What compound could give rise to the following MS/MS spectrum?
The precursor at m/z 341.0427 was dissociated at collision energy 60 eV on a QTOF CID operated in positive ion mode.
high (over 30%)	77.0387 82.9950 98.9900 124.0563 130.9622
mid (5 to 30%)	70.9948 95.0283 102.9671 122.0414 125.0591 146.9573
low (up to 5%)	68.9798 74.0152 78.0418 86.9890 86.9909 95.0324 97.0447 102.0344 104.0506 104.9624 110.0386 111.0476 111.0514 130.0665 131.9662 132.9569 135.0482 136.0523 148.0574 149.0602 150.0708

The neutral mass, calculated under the [M+H]+ assumption, is 341.0427 - 1.0073 = 340.0354 Da.
Of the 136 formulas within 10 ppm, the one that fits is C14H13FN2O3S2 (+0.8 ppm, RDBE 9).
Peak-by-peak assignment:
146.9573 C4H3O2S2+, loss of C10H11FN2O
130.9622 C4H3OS2+, loss of C10H11FN2O2
124.0563 C7H7FN+, loss of C7H7NO3S2
122.0414 C7H5FN+, loss of C7H9NO3S2
102.9671 C3H3S2+, loss of C11H11FN2O3
82.9950 C4H3S+, loss of C10H11FN2O3S
77.0387 C6H5+, loss of C8H9FN2O3S2; phenyl
Each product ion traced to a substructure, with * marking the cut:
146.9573 *S(=O)(=O)c1cccs1
124.0563 *CN(*)c1ccccc1F
122.0414 *CN(*)c1ccccc1F
82.9950 *c1cccs1
The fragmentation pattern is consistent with O=C1C(NS(=O)(=O)c2cccs2)CCN1c1ccccc1F, formula C14H13FN2O3S2.
